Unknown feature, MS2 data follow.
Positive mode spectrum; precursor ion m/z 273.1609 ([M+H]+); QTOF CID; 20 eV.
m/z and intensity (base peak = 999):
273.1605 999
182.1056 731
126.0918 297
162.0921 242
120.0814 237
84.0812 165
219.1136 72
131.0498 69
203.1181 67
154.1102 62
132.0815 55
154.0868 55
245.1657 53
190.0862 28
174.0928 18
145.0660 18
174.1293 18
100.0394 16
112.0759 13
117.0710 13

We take [M+H]+, so the intact neutral weighs 273.1609 - 1.0073 = 272.1536 Da.
Formula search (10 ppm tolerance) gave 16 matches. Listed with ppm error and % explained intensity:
C13H21FN2O3 0.0 ppm, 76%
C7H22FN6O2P +3.8 ppm, 80%
C16H20N2O2 +4.2 ppm, 100%
C11H21ClN6 +7.4 ppm, 76%
C9H17FN8O +9.9 ppm, 94%
Preferred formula C16H20N2O2 -- +4.2 ppm, RDBE 8, strongest fragment support.
Reading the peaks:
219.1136 C12H15N2O2+, loss of C4H6
203.1181 C12H15N2O+, loss of C4H6O
182.1056 C9H14N2O2+, loss of C7H7
162.0921 C10H12NO+, loss of C6H9NO
154.1102 C8H14N2O+, loss of C8H7O
131.0498 C9H7O+, loss of C7H14N2O
126.0918 C7H12NO+, loss of C9H9NO
120.0814 C8H10N+, loss of C8H11NO2; phenylalanine immonium
84.0812 C5H10N+, loss of C11H11NO2
Explained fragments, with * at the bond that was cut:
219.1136 *N1CCC(=O)NC(Cc2ccccc2)C1=O
182.1056 *C1NC(=O)CCN(CC2CC2)C1=O
162.0921 *CC(=O)NC(*)Cc1ccccc1
131.0498 *C(=O)C(*)Cc1ccccc1
The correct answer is (3S)-3-benzyl-1-(cyclopropylmethyl)-1,4-diazepane-2,5-dione, C16H20N2O2, SMILES O=C1CCN(CC2CC2)C(=O)C(Cc2ccccc2)N1.
